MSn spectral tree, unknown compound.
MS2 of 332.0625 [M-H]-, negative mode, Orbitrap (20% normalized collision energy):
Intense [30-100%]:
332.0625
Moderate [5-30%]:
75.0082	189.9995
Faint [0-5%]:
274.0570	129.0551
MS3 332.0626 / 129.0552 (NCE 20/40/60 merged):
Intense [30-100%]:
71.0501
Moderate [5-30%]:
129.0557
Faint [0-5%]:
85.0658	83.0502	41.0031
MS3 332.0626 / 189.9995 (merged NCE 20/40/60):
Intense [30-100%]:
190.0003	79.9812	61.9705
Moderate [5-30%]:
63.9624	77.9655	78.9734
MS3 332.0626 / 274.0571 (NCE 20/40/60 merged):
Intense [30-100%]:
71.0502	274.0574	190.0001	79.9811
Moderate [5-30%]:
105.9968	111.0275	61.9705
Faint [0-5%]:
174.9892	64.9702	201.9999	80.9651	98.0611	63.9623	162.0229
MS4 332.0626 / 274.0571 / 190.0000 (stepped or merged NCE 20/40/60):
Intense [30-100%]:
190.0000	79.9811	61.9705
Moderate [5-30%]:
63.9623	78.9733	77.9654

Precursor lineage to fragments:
C13H18NO5S2-, minus C7H9NO2S2 gives C6H9O3-
C13H18NO5S2-, minus C7H10O3 gives C6H8NO2S2-
C13H18NO5S2-, minus C2H2O2 gives C11H16NO3S2-, minus C5H8O gives C6H8NO2S2-
Question: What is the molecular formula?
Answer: C13H19NO5S2
Question: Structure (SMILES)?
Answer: C1CN(S(=O)(=O)c2cc(C)sc2C)CCC1OCC(=O)O
